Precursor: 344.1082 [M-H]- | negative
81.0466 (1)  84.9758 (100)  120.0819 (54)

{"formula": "C17H19N3O3S", "fragments": "120.0819 C8H10N-, 84.9758 C3HOS-", "name": "N-(2,4-dimethylphenyl)-3-(3-methyl-1,2-oxazole-5-carbonyl)-1,3-thiazolidine-4-carboxamide", "smiles": "O=C(Nc1ccc(C)cc1C)C1CSCN1C(=O)c1cc(C)no1", "instrument": "Bruker timsTOF Pro 2", "collision_energy": "60 eV", "ccs": "182.0"}
